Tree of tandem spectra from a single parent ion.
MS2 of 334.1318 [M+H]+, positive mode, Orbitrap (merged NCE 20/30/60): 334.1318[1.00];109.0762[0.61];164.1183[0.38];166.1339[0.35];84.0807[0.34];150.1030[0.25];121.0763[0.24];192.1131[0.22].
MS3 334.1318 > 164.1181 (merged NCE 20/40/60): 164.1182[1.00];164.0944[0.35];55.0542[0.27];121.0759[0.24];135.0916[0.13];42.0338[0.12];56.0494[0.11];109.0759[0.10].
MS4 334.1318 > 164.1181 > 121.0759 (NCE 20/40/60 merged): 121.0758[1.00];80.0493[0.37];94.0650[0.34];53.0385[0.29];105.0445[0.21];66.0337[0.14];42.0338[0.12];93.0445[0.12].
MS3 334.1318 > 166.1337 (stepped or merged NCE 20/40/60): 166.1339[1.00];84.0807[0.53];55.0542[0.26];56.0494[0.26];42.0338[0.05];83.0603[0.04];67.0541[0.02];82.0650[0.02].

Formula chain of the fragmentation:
C17H21ClN3O2+ -(C8H7ClO2)-> C9H14N3+ -(C2H5N)-> C7H9N2+
C17H21ClN3O2+ -(C8H5ClO2)-> C9H16N3+
Formula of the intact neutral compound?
C17H20ClN3O2
Structure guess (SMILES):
Cn1cc(C2CCN(C(=O)COc3ccccc3Cl)CC2)cn1
